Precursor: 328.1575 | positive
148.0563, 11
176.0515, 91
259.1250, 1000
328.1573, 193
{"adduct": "[M+H]+", "formula": "C17H18FN5O", "fragments": "259.1250 C15H16FN2O+, 176.0515 C10H7FNO+", "smiles": "Fc1ccc(-c2nc(CN3CCCC3Cn3cncn3)co2)cc1", "instrument": "Bruker timsTOF Pro 2", "collision_energy": "20 eV", "ccs": "176.8"}
